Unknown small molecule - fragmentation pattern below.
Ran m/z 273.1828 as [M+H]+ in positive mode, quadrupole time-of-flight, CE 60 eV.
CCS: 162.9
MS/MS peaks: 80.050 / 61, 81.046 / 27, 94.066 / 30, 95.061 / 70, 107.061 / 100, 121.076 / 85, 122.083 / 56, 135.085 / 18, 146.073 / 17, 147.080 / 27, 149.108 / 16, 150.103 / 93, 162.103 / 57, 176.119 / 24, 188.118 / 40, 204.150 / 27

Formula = C14H20N6
Name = 2-(propan-2-yl)-4-[4-(1H-1,2,3-triazol-1-yl)piperidin-1-yl]pyrimidine
Smiles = CC(C)c1nccc(N2CCC(n3ccnn3)CC2)n1
